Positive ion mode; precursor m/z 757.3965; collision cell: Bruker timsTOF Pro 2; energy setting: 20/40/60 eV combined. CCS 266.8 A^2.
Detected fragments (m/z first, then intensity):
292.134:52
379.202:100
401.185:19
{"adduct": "[2M+H]+", "neutral_mass": "378.1943", "formula": "C23H26N2O3", "fragments": "379.202 C23H27N2O3+; 292.134 C19H18NO2+", "groups": "amide; benzene ring; morpholine", "smiles": "Cc1ccc(C(=O)N2CCOCC2)cc1NC(=O)C1(c2ccccc2)CCC1", "name": "N-[2-methyl-5-(morpholine-4-carbonyl)phenyl]-1-phenylcyclobutane-1-carboxamide"}
